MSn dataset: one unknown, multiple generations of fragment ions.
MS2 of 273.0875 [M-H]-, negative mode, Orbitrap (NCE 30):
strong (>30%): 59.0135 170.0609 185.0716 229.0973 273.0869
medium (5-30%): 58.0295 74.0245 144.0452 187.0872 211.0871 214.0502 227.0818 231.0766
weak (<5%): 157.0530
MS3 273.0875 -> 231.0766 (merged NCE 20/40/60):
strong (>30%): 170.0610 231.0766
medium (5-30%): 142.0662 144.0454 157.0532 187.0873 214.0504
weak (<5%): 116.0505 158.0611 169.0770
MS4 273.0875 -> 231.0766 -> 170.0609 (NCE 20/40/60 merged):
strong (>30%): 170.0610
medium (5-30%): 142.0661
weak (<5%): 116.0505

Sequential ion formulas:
C14H13N2O4- -(C2H2O)-> C12H11N2O3- -(CH3NO2)-> C11H8NO-
Determine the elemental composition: C14H14N2O4
Deduced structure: CC(=O)NC(Cc1c[nH]c2ccccc(=O)c12)C(=O)O
